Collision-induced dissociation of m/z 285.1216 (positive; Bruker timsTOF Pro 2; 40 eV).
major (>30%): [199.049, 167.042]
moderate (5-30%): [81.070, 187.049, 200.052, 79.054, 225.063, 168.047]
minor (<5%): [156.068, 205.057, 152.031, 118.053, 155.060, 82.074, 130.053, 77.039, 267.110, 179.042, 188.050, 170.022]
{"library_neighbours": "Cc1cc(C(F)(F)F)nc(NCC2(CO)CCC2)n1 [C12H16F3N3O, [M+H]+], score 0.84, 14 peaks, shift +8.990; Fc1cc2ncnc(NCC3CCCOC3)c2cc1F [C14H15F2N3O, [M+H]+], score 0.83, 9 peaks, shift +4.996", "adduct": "[M+H]+", "neutral_mass": "284.1136", "formula": "C14H15F3N2O", "fragments": "225.063 C11H8F3N2+; 205.057 C11H7F2N2+; 199.049 C9H6F3N2+; 187.049 C8H6F3N2+; 156.068 C10H8N2+; 152.031 C8H4F2N+; 81.070 C6H9+; 79.054 C6H7+", "rdbe": "7", "name": "4-[(2-hydroxycyclohexyl)amino]-2-(trifluoromethyl)benzonitrile", "smiles": "N#Cc1ccc(NC2CCCCC2O)cc1C(F)(F)F"}
